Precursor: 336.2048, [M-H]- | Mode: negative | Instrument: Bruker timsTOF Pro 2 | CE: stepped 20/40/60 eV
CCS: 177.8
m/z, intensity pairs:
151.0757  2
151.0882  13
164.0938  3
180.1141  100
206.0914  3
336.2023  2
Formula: C16H27N5O3
Smiles: CCc1n[nH]c(=O)c(CNC(=O)NCCN2CCOCC2)c1CC
